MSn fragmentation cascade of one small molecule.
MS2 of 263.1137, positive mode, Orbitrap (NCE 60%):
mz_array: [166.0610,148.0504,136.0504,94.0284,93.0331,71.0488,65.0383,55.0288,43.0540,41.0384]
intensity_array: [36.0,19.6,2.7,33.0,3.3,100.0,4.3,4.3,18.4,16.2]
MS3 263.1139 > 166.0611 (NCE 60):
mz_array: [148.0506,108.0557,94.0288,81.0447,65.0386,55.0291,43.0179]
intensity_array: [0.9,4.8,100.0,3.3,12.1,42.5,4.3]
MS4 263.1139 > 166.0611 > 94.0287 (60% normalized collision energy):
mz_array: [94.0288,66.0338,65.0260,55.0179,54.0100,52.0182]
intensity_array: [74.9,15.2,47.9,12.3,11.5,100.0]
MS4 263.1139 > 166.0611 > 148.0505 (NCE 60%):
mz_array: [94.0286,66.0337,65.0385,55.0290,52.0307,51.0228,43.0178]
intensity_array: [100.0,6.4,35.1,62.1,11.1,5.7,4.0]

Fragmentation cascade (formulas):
C12H15N4O3+ -(C5H7NO)-> C7H8N3O2+ -(C2H4N2O)-> C5H4NO+
C12H15N4O3+ -(C5H7NO)-> C7H8N3O2+ -(H2O)-> C7H6N3O+
Q: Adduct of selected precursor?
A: [M+H]+
Q: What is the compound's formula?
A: C12H14N4O3
Q: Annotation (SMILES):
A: O=C(NCc1nc(-c2ccco2)n[nH]1)C1CCCO1
